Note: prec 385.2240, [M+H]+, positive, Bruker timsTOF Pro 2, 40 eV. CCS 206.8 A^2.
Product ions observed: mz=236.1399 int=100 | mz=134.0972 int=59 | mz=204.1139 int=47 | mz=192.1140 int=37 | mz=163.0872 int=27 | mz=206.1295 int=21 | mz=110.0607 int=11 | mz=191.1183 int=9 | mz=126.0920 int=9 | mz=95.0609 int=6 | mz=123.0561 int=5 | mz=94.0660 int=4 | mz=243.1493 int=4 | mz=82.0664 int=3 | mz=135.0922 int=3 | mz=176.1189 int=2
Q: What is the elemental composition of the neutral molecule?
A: C21H28N4O3
Q: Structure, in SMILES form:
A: CCc1cccc(NC(=O)CN2CCC(OC)(c3nc(C4CC4)no3)CC2)c1
